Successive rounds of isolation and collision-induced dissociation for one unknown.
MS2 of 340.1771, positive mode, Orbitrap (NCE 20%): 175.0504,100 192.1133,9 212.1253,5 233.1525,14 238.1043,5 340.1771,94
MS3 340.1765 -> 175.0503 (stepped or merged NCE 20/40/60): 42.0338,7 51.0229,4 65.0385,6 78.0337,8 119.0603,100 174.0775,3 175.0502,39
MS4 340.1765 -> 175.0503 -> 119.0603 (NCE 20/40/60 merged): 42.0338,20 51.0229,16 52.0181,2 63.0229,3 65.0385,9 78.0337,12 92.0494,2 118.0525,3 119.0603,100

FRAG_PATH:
C18H22N5O2+ -(C9H15N3)-> C9H7N2O2+ -(C2O2)-> C7H7N2+
Q: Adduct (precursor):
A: [M+H]+
Q: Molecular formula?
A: C18H21N5O2
Q: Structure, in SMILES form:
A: O=C(c1ccc(-c2cnn(C)c2)o1)N1CCC(c2ccnn2C)CC1
